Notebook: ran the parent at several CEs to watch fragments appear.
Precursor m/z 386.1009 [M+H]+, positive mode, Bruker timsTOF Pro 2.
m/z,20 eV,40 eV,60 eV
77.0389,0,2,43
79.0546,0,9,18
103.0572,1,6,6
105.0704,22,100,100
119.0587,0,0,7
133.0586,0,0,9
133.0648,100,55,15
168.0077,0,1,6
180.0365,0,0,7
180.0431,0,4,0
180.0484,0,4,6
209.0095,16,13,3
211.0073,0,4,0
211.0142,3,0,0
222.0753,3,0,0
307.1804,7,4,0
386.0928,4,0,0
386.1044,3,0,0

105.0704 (C8H9+) becomes the base peak at high energy, while 133.0648 (C9H9O+) holds that role at low energy.
{"formula": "C18H16ClN5O3", "smiles": "COc1cc(-n2cnnn2)c(Cl)cc1C(=O)NC1CCOc2ccccc21"}
